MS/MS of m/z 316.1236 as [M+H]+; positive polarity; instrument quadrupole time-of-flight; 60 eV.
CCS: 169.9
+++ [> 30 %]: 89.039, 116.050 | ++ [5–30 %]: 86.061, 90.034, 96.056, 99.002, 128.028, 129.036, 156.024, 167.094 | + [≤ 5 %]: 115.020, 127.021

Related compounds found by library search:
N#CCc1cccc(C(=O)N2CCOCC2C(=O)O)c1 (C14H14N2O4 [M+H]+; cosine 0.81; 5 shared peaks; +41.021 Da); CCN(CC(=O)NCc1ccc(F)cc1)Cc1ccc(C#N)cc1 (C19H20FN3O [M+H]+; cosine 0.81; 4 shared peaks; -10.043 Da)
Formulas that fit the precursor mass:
C15H23ClNO2P (+2.6 ppm), C14H22ClN3OS (-2.8 ppm), C15H17N5OS (+3.0 ppm), C12H21N5OS2 (-7.7 ppm); 42 CHNOPSFCl formulas within 10 ppm
Neutral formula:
C15H17N5OS
Determine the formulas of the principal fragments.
167.094 C7H11N4O+, 128.028 C4H6N3S+, 116.050 C8H6N+, 99.002 C3H3N2S+, 89.039 C7H5+
Resolved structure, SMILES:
Cc1nnc(SCc2ccccc2C#N)n1CC(=O)N(C)C
Molecule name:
2-(3-{[(2-cyanophenyl)methyl]sulfanyl}-5-methyl-4H-1,2,4-triazol-4-yl)-N,N-dimethylacetamide
